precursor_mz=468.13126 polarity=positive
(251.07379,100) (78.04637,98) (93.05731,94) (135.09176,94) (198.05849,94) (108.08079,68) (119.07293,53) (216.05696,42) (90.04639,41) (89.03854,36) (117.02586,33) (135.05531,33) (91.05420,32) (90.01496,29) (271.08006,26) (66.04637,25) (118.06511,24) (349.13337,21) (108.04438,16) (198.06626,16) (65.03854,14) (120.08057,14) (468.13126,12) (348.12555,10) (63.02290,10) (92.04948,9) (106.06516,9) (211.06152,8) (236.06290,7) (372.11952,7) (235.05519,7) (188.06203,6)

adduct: [M+H]+
formula: C20H20F3N5O3S
diagnostic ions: 91.05420 = benzyl/tropylium
groups: phenol; aniline nitrogen; sulfonamide; benzene ring; pyrimidine; trifluoromethyl
smiles: CN(c1cccc(CNc2nc(Nc3ccc(O)cc3)ncc2C(F)(F)F)c1)S(C)(=O)=O
instrument: Orbitrap ID-X, MSn scans merged into one pseudo-MS2
collision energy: stepped or merged NCE 20/40/45/60
